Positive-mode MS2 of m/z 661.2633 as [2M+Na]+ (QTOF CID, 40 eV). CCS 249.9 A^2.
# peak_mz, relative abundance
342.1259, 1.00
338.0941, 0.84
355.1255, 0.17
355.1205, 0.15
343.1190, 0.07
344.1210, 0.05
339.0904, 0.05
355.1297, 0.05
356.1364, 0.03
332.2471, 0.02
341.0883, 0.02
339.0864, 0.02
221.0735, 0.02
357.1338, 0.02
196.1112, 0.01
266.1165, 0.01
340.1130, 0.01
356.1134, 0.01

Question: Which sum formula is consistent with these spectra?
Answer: C16H21N3O2S
Question: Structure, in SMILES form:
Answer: Cc1cc(C(=O)NC2CCOC2c2cnn(C)c2C)c(C)s1
Question: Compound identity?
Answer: N-[(2R,3S)-2-(1,5-dimethyl-1H-pyrazol-4-yl)oxolan-3-yl]-2,5-dimethylthiophene-3-carboxamide
